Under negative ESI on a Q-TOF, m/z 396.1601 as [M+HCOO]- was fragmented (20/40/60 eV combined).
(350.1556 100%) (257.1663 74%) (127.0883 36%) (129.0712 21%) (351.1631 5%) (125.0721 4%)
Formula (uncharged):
C17H25N3O3S
Determine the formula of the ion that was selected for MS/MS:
C18H26N3O5S-
Which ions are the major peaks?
351.1631 C17H25N3O3S-, 350.1556 C17H24N3O3S-, 257.1663 C16H21N2O-, 129.0712 C10H9-, 127.0883 C6H11N2O-
Parent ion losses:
CH2O2 (formic acid from the adduct) to 350.1556
DBE:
7
Tentative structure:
CNS(=O)(=O)N1CCC(C(=O)NC2CCc3cc(C)ccc32)CC1
